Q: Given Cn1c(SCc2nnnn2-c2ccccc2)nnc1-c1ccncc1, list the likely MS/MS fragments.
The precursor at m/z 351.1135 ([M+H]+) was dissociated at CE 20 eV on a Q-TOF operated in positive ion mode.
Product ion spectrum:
105.0453 <2>, 131.0610 <100>, 191.0393 <12>, 193.0550 <53>, 195.0505 <3>, 205.0544 <8>, 206.0624 <13>, 232.0653 <4>, 251.1165 <2>, 323.1074 <11>, 351.1134 <30>
